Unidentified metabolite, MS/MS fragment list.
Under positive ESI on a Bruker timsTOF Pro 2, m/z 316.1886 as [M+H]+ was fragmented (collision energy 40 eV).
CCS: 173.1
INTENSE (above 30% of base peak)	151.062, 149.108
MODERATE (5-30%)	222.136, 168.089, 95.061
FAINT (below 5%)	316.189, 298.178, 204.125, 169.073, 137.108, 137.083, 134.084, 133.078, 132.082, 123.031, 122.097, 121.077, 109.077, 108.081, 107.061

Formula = C15H21N7O
Smiles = CC1(C)Cc2[nH]ncc2CN(C(=O)c2nc3n(n2)CCCN3)C1
